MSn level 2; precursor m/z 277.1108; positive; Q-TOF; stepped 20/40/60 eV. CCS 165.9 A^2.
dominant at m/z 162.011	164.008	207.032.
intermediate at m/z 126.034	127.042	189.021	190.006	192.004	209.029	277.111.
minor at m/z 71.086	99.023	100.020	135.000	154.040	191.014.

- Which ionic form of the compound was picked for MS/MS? [M+H]+
- Determine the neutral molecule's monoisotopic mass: 276.1029
- Annotate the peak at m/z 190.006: C10H5ClNO+
- The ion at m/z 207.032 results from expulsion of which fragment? C5H10
- What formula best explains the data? C15H17ClN2O
- Sum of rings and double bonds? 8
- Connectivity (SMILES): CC(C)C(C)NC(=O)c1cc(Cl)c2ccccc2n1
